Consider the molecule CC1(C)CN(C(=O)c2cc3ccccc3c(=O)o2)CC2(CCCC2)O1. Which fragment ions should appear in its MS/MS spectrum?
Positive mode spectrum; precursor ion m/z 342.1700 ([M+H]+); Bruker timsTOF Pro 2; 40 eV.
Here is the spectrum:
[79.0545 5] (C6H7+)
[81.0702 15] (C6H9+)
[89.0389 13]
[117.0339 13] (C8H5O+)
[145.0288 100] (C9H5O2+)
[173.0239 4] (C10H5O3+)
[190.0508 2] (C10H8NO3+)
[244.0972 13] (C14H14NO3+)
Collision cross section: 180.8
